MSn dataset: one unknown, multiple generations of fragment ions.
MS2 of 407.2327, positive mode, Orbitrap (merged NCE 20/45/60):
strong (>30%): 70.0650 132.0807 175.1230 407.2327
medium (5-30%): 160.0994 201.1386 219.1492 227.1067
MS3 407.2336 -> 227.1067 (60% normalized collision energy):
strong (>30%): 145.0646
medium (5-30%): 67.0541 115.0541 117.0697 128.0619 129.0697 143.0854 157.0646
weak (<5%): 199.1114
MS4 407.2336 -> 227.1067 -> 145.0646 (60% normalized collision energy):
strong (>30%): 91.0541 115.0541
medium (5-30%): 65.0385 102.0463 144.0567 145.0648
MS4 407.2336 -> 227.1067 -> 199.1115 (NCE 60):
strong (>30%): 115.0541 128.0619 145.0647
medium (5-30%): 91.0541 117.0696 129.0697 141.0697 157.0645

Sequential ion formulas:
C25H31N2O3+ -(C10H16N2O)-> C15H15O2+ -(C5H6O)-> C10H9O+
C25H31N2O3+ -(C10H16N2O)-> C15H15O2+ -(CO)-> C14H15O+
adduct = [M+H]+
formula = C25H30N2O3
smiles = OC(COc1ccc2oc3c(c2c1)CCCC3)CN1CCN(c2ccccc2)CC1
